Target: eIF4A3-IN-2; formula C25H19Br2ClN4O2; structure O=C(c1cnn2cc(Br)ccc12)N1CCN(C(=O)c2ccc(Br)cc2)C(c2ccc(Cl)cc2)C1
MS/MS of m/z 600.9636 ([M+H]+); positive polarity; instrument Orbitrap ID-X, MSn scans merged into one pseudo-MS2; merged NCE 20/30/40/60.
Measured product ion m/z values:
89.0259	7
116.0369	45
144.0318	15
167.9444	15
182.9441	12
194.9553	26
222.9504	100
225.9863	8
